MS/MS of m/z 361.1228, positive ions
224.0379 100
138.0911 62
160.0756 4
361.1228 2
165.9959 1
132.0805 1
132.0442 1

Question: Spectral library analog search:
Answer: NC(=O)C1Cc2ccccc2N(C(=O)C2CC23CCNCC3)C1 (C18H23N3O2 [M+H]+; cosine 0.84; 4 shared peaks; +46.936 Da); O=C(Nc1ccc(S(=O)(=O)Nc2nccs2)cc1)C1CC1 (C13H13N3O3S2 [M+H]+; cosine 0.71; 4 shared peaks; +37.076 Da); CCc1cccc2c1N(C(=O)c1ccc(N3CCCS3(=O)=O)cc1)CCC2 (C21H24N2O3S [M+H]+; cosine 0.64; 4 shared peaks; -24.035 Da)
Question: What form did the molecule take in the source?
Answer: [M+H]+
Question: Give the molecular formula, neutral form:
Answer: C18H20N2O4S
Question: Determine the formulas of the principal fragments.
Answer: 224.0379 C10H10NO3S+; 138.0911 C8H12NO+
Question: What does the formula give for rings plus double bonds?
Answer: 10
Question: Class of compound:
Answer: Benzenoids > Benzene and substituted derivatives > Anilides
Question: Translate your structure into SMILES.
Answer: c1ccc(NC(=O)c2ccccc2NS(=O)(=O)C2CC2)c(OCC)c1
Question: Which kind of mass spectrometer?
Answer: Orbitrap ID-X
Question: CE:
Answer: NCE 15%
